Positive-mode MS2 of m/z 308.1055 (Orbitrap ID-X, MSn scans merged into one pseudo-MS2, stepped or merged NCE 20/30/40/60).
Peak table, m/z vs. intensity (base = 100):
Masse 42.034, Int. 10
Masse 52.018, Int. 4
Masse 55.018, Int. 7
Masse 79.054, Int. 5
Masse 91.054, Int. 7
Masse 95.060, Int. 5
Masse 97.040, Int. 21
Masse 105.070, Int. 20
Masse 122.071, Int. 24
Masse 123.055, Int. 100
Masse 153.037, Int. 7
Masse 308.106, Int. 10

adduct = [M+H]+
neutral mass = 307.0991
candidate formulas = C13H19ClFNO4 (-1.4 ppm), C9H17F4N3O2S (+1.5 ppm), C14H17N3O3S (-2.7 ppm); 23 CHNOPSFCl formulas within 5 ppm
formula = C14H17N3O3S
fragments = 153.037 C8H9OS+, 123.055 C6H7N2O+, 122.071 C6H8N3+, 105.070 C8H9+, 97.040 C4H5N2O+, 95.060 C5H7N2+, 91.054 C7H7+, 42.034 C2H4N+
smiles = Cc1ccc(C)c(S(=O)(=O)NCCn2ncccc2=O)c1
